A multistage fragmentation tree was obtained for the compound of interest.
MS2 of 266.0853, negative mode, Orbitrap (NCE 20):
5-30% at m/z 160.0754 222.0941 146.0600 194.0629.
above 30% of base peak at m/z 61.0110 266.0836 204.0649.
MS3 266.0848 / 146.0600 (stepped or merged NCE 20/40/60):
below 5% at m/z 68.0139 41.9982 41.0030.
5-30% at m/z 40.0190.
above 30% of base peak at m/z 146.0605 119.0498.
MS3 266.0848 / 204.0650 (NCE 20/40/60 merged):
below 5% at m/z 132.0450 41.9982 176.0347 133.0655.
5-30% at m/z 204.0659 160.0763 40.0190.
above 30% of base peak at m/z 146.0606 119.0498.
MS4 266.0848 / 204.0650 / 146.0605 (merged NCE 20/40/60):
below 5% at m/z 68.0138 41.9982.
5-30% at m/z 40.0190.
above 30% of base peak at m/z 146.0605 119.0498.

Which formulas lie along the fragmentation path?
C13H16NO3S-, minus C4H8O2S gives C9H8NO-
1. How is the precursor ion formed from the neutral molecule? [M-H]-
2. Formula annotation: C13H17NO3S
3. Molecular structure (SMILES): c1(C(=O)NC(CCSCC)C(=O)O)ccccc1
